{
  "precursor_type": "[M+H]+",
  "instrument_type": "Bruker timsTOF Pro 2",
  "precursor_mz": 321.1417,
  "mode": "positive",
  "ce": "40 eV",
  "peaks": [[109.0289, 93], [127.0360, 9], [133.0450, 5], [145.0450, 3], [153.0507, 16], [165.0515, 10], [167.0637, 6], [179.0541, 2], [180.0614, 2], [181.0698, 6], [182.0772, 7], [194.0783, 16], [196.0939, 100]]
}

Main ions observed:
196.0939 C11H12F2N+; 194.0783 C11H10F2N+; 182.0772 C10H10F2N+; 181.0698 C10H9F2N+; 165.0515 C10H7F2+; 153.0507 C9H7F2+; 127.0360 C7H5F2+; 109.0289 C6H5O2+
Provide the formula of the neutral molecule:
C17H18F2N2O2
What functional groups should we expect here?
amide, tertiary amine, benzene ring, pyrrolidine, furan, aryl fluoride
Candidate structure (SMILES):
CN1CCC(NC(=O)c2occc2C)C1c1ccc(F)c(F)c1
